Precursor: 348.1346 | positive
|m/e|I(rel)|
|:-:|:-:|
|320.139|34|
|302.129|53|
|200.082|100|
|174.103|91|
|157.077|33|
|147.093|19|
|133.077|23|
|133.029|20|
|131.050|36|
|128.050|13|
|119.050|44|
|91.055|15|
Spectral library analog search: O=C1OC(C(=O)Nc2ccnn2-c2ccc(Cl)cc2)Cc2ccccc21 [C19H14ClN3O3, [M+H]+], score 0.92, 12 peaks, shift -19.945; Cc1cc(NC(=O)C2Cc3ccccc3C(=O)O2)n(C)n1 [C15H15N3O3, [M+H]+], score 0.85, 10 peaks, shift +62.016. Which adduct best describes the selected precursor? [M+H]+. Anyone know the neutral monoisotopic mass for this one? 347.1270. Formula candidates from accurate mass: C20H17N3O3 (+1.0 ppm), C16H21F3NO2P (+3.2 ppm), C16H23ClFNO4 (-7.6 ppm), C11H24F2N3O3PS (+8.4 ppm), C16H13N9O (+8.7 ppm); 75 CHNOPSFCl formulas within 10 ppm. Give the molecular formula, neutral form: C20H17N3O3. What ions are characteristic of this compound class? 91.055 = benzyl/tropylium. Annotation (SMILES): Cc1ccccc1-n1nccc1NC(=O)C1Cc2ccccc2C(=O)O1. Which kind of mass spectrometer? Bruker timsTOF Pro 2. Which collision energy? 40 eV. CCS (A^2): 179.0.
